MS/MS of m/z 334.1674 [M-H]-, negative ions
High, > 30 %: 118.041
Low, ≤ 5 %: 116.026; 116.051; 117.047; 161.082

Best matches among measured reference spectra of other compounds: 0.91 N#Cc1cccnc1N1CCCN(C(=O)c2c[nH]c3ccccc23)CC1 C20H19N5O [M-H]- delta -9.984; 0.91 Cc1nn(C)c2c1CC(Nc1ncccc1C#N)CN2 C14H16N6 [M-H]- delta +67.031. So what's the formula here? C19H21N5O. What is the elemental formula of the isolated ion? C19H20N5O-. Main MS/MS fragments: 118.041 C6H4N3-. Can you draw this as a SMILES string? N#Cc1cccnc1NCCNC(=O)C1CCN1Cc1ccccc1. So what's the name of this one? 1-benzyl-N-{2-[(3-cyanopyridin-2-yl)amino]ethyl}azetidine-2-carboxamide. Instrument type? Bruker timsTOF Pro 2. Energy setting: 60 eV. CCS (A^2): 180.6.
